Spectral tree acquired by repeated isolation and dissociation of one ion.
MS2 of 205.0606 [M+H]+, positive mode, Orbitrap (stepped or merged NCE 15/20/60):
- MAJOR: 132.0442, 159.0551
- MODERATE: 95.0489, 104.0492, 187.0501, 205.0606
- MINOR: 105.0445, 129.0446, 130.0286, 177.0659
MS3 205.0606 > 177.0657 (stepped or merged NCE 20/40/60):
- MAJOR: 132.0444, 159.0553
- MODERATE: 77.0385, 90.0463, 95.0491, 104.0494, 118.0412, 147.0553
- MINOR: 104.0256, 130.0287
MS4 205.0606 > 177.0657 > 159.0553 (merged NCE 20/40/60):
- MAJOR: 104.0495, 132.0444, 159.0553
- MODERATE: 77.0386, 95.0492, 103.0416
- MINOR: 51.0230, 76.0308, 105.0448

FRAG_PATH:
C10H9N2O3+ -(CO)-> C9H9N2O2+ -(H2O)-> C9H7N2O+
FORMULA: C10H8N2O3
SMILES: O=C(O)Cn1ncc2ccccc2c1=O
